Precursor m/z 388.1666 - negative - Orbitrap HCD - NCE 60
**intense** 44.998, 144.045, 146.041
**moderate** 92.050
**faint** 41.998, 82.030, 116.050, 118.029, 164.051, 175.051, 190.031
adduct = [M+HCOO]-
formula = C19H22FN3O2
precursor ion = C20H23FN3O4-
groups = amide, tertiary amine, benzene ring, pyridine, aryl fluoride
smiles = C1CC(N2CCC2CNC(=O)c2cc(F)c3ncccc3c2)CCO1
